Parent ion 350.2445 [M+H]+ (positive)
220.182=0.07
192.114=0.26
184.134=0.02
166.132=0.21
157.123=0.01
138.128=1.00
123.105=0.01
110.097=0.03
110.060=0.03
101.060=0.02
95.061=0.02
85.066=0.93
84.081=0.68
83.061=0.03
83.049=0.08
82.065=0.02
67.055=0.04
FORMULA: C19H31N3O3
FRAGMENTS: 192.114 C10H14N3O+, 138.128 C9H16N+, 85.066 C5H9O+, 84.081 C5H10N+, 83.049 C5H7O+
DIAGNOSTIC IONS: 84.081 = tetrahydropyridinium (piperidine type)
GROUPS: amide; piperidine; pyrazole
SMILES: Cc1cnn(C2CCCN(C(=O)C(OCC3CCCO3)C(C)C)C2)c1
INSTRUMENT: Bruker timsTOF Pro 2
COLLISION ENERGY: 40 eV
CCS: 182.1
